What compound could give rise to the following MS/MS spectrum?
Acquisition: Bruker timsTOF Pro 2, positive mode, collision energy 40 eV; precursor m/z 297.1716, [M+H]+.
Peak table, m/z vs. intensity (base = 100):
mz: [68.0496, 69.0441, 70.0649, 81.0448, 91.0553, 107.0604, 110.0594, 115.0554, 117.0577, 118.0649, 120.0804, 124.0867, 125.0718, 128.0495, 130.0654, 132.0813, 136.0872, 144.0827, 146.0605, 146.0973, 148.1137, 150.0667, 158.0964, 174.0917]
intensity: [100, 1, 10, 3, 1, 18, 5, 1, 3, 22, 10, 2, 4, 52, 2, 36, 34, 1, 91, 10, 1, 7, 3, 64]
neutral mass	296.1637
precursor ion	C17H21N4O+
fragments	174.0917 C11H12NO+; 146.0605 C9H8NO+; 136.0872 C7H10N3+; 132.0813 C9H10N+; 128.0495 C9H6N+; 118.0649 C8H8N+; 107.0604 C6H7N2+; 68.0496 C4H6N+
formula	C17H20N4O
rdbe	10
groups	amide; tertiary amine; benzene ring; pyrazole
smiles	O=C(CCN1CC(n2cccn2)C1)N1CCc2ccccc21
